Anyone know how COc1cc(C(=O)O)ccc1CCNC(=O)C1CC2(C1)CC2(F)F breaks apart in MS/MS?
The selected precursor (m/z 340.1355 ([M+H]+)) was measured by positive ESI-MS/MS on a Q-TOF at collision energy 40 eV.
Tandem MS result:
         m/z    Intensity          Ion
======================================
     77.0396           19
     79.0550           11
     95.0298            5
     97.0455           51
    103.0551           14
    105.0705           41
    117.0518            4      C6H7F2+
    120.0578            5
    131.0498           12
    133.0650           10       C9H9O+
    135.0809           14      C9H11O+
    149.0604           27
    151.0757            5     C9H11O2+
    161.0602           38     C10H9O2+
    164.0473            8
    179.0711          100
Ion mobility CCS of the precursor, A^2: 179.3
